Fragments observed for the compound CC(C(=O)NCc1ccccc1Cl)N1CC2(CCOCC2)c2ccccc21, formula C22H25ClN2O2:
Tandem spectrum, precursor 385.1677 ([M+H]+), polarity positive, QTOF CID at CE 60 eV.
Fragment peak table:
faint (0-5%):
106.066 [C7H8N+] 146.097 [C10H12N+] 169.089 [C12H11N+] 182.097 [C13H12N+] 183.104 [C13H13N+] 184.112 [C13H14N+] 186.128 [C13H16N+]
moderate (5-30%):
132.082 [C9H10N+] 143.073 [C10H9N+] 144.082 [C10H10N+] 156.082 [C11H10N+] 157.089 [C11H11N+] 158.097 [C11H12N+] 168.082 [C12H10N+] 170.097 [C12H12N+] 172.113 [C12H14N+] 188.108 [C12H14NO+]
intense (30-100%):
130.066 [C9H8N+] 216.139 [C14H18NO+]
Collision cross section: 191.6
